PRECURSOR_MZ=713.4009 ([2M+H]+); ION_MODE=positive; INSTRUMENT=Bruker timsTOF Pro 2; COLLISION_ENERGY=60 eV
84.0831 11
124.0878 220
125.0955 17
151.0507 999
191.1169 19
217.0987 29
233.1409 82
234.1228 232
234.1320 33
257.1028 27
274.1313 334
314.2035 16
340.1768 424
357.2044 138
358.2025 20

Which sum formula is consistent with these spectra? C18H24N6O2. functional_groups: amide; piperidine. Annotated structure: NC(=O)c1cc(C(=O)N2CCCCC2c2nnc3n2CCCC3)n(C)c1. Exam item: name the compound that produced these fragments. 1-methyl-5-(2-{5H,6H,7H,8H-[1,2,4]triazolo[4,3-a]pyridin-3-yl}piperidine-1-carbonyl)-1H-pyrrole-3-carboxamide.
